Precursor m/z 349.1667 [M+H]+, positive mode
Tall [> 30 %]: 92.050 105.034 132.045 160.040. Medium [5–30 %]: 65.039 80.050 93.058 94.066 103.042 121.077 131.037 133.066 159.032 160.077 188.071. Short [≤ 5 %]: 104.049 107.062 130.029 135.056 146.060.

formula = C20H20N4O2
precursor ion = C20H21N4O2+
smiles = CCOc1ccc2cc(C(=O)N(CCC#N)Cc3cccnc3)[nH]c2c1
instrument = Bruker timsTOF Pro 2
collision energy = 60 eV
ccs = 194.1
